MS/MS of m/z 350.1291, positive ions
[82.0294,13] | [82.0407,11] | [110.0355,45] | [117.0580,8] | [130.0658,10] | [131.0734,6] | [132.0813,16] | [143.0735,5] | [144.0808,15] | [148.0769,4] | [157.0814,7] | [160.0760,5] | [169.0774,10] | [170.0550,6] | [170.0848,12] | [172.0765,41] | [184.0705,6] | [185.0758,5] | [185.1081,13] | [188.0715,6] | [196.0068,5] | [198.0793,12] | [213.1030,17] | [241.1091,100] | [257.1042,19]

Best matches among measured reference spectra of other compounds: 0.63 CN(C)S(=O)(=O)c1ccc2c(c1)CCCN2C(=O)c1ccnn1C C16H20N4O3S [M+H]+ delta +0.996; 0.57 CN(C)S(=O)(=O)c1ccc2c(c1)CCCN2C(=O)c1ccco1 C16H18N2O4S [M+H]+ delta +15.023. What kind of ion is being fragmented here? [M+H]+. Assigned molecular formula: C15H19N5O3S. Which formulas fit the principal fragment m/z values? 241.1091 C13H13N4O+, 144.0808 C10H10N+, 132.0813 C9H10N+, 131.0734 C9H9N+, 130.0658 C9H8N+, 110.0355 C4H4N3O+, 82.0407 C3H4N3+, 82.0294 C4H4NO+. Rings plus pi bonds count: 9. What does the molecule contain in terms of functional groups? amide; sulfonamide; benzene ring. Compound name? N,N-dimethyl-1-(1-methyl-1H-1,2,3-triazole-5-carbonyl)-1,2,3,4-tetrahydroquinoline-6-sulfonamide. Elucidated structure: n1ncc(C(=O)N2CCCc3cc(S(=O)(=O)N(C)C)ccc32)n1C. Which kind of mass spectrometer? Bruker timsTOF Pro 2. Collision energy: 40 eV. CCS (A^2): 185.1.
